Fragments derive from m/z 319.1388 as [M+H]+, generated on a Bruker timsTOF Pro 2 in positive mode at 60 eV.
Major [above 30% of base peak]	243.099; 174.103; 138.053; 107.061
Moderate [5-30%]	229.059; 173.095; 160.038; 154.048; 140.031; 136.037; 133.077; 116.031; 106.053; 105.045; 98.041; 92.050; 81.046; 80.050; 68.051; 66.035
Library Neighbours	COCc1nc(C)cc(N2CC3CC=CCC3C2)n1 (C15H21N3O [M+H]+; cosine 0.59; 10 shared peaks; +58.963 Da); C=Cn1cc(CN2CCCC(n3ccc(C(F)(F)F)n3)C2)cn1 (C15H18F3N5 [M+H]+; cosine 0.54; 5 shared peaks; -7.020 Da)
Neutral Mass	318.1304
Formula	C13H17F3N4O2
Smiles	Cc1cc(N2CC(C(N)=O)C(C(F)(F)F)C2)nc(COC)n1
